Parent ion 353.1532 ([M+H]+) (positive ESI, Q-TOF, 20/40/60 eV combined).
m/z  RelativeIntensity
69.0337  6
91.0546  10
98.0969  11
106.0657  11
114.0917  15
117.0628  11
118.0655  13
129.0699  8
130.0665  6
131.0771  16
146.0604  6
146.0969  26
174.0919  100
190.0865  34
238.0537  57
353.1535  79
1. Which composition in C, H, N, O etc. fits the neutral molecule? C17H24N2O4S
2. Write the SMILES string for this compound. Cc1cc(N2CCCC2=O)ccc1S(=O)(=O)N1CC(C)C(CO)C1
